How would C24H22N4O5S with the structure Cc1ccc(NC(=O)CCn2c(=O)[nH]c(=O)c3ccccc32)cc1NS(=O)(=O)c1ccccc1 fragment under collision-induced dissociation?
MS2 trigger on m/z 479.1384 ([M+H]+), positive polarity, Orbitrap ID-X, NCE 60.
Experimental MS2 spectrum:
LOW (up to 5%):
105.0572,121.0761,146.0237,161.0710,189.0662
MID (5 to 30%):
122.0839,150.0551,175.0505
HIGH (over 30%):
55.0178,132.0444,163.0504
